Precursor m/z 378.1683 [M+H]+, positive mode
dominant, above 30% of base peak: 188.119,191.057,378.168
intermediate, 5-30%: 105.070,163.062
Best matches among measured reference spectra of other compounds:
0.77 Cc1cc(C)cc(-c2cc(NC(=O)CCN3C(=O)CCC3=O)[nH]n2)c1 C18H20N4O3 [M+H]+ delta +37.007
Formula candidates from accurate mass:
C10H28ClN7O4S (-0.5 ppm), C21H22F3NO2 (+2.0 ppm), C19H19N7O2 (+2.7 ppm); 88 CHNOPSFCl formulas within 10 ppm
So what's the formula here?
C19H19N7O2
Key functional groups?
amide; benzene ring; pyrazole; pyrimidine
Title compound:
2-{1-methyl-4-oxo-1H,4H,5H-pyrazolo[3,4-d]pyrimidin-5-yl}-N-[1-(2-phenylethyl)-1H-pyrazol-5-yl]acetamide
Structure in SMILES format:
Cn1ncc2c(=O)n(CC(=O)Nc3ccnn3CCc3ccccc3)cnc21
Which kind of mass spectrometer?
Bruker timsTOF Pro 2
Energy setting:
20 eV
CCS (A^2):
189.3
